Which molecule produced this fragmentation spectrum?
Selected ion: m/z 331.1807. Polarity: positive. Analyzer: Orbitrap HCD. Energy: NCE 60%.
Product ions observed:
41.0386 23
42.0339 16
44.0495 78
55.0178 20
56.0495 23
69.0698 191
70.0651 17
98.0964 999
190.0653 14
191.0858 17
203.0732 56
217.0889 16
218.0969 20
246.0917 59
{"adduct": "[M+H]+", "formula": "C22H22N2O", "smiles": "CC1CCCN1CCc1cc2cc(-c3ccc(C#N)cc3)ccc2o1"}
